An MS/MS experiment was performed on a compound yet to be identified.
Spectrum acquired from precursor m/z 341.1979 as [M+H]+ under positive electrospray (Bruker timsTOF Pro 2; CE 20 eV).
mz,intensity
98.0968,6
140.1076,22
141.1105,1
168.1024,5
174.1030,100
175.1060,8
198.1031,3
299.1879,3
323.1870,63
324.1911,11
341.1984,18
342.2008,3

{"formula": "C19H24N4O2", "groups": "amide; benzene ring; pyrazole", "smiles": "CC(=O)NC1(C(=O)Nc2cc(C)n(-c3ccccc3)n2)CCCCC1"}
